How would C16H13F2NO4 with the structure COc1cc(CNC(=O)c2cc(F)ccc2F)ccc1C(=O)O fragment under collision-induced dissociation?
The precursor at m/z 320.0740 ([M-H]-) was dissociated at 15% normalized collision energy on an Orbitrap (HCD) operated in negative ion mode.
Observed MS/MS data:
102.034 (4)
113.020 (100)
118.029 (8)
132.045 (6)
134.061 (16)
157.010 (3)
160.040 (3)
162.055 (22)
206.045 (6)
256.077 (4)
276.084 (41)
320.073 (21)
